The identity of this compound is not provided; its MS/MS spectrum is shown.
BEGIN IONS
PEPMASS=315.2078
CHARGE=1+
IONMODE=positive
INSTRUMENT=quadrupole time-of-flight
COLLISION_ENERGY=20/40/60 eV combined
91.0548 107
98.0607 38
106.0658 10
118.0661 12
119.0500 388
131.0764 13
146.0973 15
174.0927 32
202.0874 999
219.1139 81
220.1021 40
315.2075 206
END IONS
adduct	[M+H]+
formula	C19H26N2O2
smiles	CCCC1(CNC(=O)c2cccc(CN3CCCC3=O)c2)CC1
